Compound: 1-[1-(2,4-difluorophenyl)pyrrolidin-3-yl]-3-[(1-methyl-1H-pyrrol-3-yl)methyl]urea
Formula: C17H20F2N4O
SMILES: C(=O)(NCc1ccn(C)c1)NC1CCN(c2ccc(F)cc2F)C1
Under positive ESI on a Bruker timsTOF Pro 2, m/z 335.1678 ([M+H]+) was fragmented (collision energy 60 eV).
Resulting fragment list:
[67.0544,2.6] [77.0385,2.0] [C6H5+] [78.0343,5.3] [C5H4N+] [84.0811,3.1] [93.0578,7.4] [94.0655,100.0] [C6H8N+] [113.0202,2.6] [C6H3F2+] [119.0859,6.4] [120.0252,2.8] [127.0358,2.7] [C7H5F2+] [140.0312,26.4] [C7H4F2N+] [142.0465,2.1] [C7H6F2N+] [180.0629,3.2] [C10H8F2N+] [182.0780,10.1] [C10H10F2N+]
